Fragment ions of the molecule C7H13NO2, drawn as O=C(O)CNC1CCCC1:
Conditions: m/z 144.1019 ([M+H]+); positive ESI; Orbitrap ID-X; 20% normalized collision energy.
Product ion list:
69.070,603 C5H9+;76.039,1000 C2H6NO2+;98.097,27 C6H12N+;144.102,308 C7H14NO2+
